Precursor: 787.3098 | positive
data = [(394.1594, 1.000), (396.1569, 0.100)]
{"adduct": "[2M+H]+", "formula": "C22H23N3O2S", "precursor_ion": "C44H47N6O4S2+", "instrument": "Bruker timsTOF Pro 2", "collision_energy": "40 eV", "ccs": "276.4"}
